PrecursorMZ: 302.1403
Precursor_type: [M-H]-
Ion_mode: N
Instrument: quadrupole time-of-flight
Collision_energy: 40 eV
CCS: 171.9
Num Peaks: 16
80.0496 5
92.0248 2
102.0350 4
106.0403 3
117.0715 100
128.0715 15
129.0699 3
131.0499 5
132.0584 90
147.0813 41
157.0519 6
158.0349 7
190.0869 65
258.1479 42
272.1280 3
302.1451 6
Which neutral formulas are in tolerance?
C9H23ClFN5O3 (+0.8 ppm), C17H21NO4 (+1.7 ppm), C12H21F4NO3 (+6.0 ppm), C18H22FNS (+6.2 ppm); 23 CHNOPSFCl formulas within 10 ppm
From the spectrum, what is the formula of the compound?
C17H21NO4
Precursor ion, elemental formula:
C17H20NO4-
Peak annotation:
258.1479 C16H20NO2-; 190.0869 C11H12NO2-; 147.0813 C10H11O-; 132.0584 C9H8O-; 131.0499 C9H7O-; 128.0715 C6H10NO2-; 117.0715 C9H9-; 80.0496 C5H6N-
Characteristic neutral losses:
CO2 (carbon dioxide) to 258.1479
Propose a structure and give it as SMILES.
COc1cccc(C2CC2C(=O)N2CCC(C)(C(=O)O)C2)c1
Exam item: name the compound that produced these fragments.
1-[2-(3-methoxyphenyl)cyclopropanecarbonyl]-3-methylpyrrolidine-3-carboxylic acid
